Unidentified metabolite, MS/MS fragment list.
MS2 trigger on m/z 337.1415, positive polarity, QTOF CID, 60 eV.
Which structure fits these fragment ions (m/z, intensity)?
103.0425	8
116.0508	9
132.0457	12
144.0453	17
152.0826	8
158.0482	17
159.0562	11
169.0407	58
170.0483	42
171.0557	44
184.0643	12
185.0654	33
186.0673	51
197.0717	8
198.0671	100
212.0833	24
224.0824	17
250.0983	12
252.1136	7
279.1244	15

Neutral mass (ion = [M+H]+): 337.1415 - 1.0073 = 336.1342 Da.
10 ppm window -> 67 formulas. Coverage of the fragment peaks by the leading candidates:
C14H17FN6O3 -1.2 ppm, 95%
C17H16N6O2 +2.2 ppm, 93%
C14H20ClF3N4 +4.1 ppm, 89%
C12H17ClN10 +4.8 ppm, 87%
Candidate C17H16N6O2 preferred (+2.2 ppm, RDBE 13); candidates such as C14H17FN6O3 achieve the same coverage only with more heteroatom kinds.
Taking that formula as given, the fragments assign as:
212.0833 C12H10N3O+, loss of C5H7N3O
198.0671 C11H8N3O+, loss of C6H9N3O
186.0673 C10H8N3O+, loss of C7H9N3O
171.0557 C10H7N2O+, loss of C7H10N4O
169.0407 C10H5N2O+, loss of C7H12N4O
Interpreted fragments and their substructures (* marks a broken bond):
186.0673 *N(*)c1ncnc2c1oc1ccccc12
171.0557 *c1ncnc2c1oc1ccccc12
169.0407 *c1ncnc2c1oc1ccccc12
Record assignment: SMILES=c1(C2CCN(c3ncnc4c3oc3ccccc34)CC2)nc(=O)[nH][nH]1; formula=C17H16N6O2
